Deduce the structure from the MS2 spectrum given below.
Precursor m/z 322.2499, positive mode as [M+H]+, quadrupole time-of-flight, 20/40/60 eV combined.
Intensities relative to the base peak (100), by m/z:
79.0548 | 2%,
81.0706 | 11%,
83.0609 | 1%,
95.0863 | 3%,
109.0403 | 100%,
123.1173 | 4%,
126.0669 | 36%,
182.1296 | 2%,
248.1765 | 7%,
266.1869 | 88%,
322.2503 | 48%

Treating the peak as [M+H]+ leaves a neutral of 322.2499 - 1.0073 = 321.2426 Da.
Accurate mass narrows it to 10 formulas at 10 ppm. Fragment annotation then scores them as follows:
C11H31N9S +1.0 ppm, 45%
C18H31N3O2 +3.1 ppm, 100%
C13H32ClN7 +5.8 ppm, 77%
Discriminating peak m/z 126.0669: C18H31N3O2 explains as C5H8N3O+; C13H32ClN7 has no candidate.
Highest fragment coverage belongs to C18H31N3O2, which deviates by +3.1 ppm and has RDBE 5.
Product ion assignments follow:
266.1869 C14H24N3O2+, loss of butene (C4H8)
248.1765 C14H22N3O+, loss of C4H10O
126.0669 C5H8N3O+, loss of C13H24O
109.0403 C5H5N2O+, loss of C13H27NO
81.0706 C6H9+, loss of C12H23N3O2
Verdict: Cc1cc(C(=O)NC(CCO)C2CCCCC2)nn1C(C)(C)C (formula C18H31N3O2).
